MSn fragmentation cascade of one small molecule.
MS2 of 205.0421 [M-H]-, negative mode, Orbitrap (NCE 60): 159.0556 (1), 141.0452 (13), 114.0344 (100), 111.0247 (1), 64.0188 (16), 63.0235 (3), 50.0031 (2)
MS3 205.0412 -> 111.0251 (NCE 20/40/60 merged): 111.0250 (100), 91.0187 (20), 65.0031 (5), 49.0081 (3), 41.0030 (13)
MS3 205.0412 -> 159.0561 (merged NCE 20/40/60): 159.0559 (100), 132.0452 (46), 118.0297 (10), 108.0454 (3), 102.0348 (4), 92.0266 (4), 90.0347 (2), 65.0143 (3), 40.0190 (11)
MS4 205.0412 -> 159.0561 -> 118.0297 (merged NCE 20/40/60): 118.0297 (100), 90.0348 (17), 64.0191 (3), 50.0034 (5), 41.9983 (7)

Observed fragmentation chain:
C10H6FN2O2- -(C4H2N2O)-> C6H4FO-
Question: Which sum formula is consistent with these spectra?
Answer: C10H7FN2O2
Question: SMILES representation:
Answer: O=C(O)c1ccc(-n2cccn2)c(F)c1
